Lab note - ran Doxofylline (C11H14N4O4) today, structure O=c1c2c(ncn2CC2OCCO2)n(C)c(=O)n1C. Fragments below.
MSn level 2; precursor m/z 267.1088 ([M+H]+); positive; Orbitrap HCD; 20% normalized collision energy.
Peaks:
strong (>30%): 87.044 [C4H7O2+] 181.072 [C7H9N4O2+] 267.109 [C11H15N4O4+]
weak (<5%): 43.018 [C2H3O+] 223.083 [C9H11N4O3+]
